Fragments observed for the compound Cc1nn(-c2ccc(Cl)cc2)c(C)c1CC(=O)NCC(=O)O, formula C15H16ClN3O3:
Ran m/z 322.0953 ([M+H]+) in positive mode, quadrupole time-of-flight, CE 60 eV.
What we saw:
strong (>30%): 115.055 143.074 152.027 178.042 219.069
medium (5-30%): 142.066 177.035 183.092
